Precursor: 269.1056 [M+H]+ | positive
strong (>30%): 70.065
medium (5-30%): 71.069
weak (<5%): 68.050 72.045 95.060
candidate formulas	C10H20O6S (+1.0 ppm), C13H17ClN2O2 (+1.7 ppm), C9H18FN2O4P (-1.9 ppm); 22 CHNOPSFCl formulas within 10 ppm
formula	C13H17ClN2O2
fragments	70.065 C4H8N+; 68.050 C4H6N+
smiles	O=C(NCCOc1cccc(Cl)c1)C1CCCN1
instrument	Bruker timsTOF Pro 2
collision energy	60 eV
ccs	156.5
